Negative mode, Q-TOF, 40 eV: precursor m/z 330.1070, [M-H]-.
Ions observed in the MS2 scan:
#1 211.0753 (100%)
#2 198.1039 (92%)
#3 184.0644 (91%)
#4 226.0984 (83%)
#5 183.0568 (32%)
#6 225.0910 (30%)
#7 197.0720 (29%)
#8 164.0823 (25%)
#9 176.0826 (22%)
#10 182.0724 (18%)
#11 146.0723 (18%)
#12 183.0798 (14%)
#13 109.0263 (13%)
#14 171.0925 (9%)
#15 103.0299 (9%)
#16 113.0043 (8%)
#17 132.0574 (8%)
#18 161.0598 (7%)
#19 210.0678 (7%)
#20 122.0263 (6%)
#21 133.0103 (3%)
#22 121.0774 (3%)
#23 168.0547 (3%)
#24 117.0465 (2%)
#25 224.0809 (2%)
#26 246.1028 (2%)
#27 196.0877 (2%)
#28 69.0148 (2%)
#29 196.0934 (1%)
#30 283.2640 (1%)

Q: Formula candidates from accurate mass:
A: C14H16F3N3O3 (-0.3 ppm), C10H23FN3O4PS (+3.6 ppm), C11H26ClN3O2S2 (-3.7 ppm), C22H18ClN (+4.5 ppm), C16H17N3O5 (-7.7 ppm); 56 CHNOPSFCl formulas within 10 ppm
Q: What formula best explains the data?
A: C14H16F3N3O3
Q: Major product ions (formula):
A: 226.0984 C13H12N3O-; 198.1039 C12H12N3-; 184.0644 C11H8N2O-
Q: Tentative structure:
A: CN(C)c1ccc(C(=O)N2CC(C(=O)O)C(C(F)(F)F)C2)cn1
